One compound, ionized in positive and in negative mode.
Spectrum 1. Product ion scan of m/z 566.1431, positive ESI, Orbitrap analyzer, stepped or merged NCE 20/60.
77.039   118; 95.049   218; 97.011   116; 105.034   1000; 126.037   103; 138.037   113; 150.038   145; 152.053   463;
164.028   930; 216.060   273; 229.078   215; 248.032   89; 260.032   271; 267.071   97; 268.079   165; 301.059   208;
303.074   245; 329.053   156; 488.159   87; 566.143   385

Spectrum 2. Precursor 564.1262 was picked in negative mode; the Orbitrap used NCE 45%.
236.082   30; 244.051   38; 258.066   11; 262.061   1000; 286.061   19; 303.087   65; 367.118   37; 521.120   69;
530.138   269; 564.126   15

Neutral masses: 565.1358 from 566.1431 as [M+H]+, 565.1335 from 564.1262 as [M-H]-.
1. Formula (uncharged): C29H23N7O2S2
2. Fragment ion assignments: from the [M-H]- precursor, 262.061 C15H8N3O2-; 244.051 C15H6N3O-; 236.082 C14H10N3O-
3. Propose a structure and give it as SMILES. O=C(c1ccccc1)c1ccc2nc(NC(=O)c3csc(C4CCN(c5ncnc6ccsc56)CC4)n3)[nH]c2c1
